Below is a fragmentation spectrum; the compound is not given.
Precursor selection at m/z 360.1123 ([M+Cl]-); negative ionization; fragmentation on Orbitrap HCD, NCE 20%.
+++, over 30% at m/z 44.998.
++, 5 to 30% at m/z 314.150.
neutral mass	325.1426
precursor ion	C18H19ClN3O3-
formula	C18H19N3O3
groups	amide, lactam, benzene ring, pyridine, morpholine
smiles	O=C(NCc1ccccn1)C1COCC(=O)N1Cc1ccccc1
